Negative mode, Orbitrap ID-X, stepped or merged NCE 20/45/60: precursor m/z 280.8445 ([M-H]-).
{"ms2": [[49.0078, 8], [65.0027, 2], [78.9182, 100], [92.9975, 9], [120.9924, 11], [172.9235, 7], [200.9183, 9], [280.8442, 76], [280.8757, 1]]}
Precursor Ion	C6H3Br2O3-
Fragments	200.9183 C6H2BrO3-, 120.9924 C6HO3-, 78.9182 Br-
Neutral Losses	BrH (hydrogen bromide) to 200.9183
Diagnostic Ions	78.9182 = bromide
Formula	C6H4Br2O3
Groups	phenol; benzene ring; aryl bromide
Smiles	Oc1cc(O)c(Br)c(O)c1Br
Name	2,4-dibromobenzene-1,3,5-triol
